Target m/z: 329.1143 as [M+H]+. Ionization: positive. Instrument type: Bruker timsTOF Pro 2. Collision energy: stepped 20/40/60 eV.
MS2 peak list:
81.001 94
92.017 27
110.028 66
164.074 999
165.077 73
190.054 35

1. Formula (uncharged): C12H19F3N2O3S
2. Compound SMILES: CC1CCS(=O)(=O)CCN1C(=O)NCC1(C(F)(F)F)CC1
